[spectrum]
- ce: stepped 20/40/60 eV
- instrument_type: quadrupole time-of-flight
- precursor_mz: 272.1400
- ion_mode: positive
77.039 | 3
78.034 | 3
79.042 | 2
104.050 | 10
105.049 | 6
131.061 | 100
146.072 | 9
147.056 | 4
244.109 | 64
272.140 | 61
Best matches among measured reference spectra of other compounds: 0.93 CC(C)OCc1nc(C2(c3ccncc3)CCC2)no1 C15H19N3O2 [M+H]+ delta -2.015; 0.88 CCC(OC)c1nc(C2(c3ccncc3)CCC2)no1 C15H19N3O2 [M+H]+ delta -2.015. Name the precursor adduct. [M+H]+. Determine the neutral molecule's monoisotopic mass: 271.1321. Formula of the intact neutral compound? C15H17N3O2. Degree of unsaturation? 9. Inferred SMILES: C1CCC1(c1ccncc1)c1noc(C2CCCO2)n1.
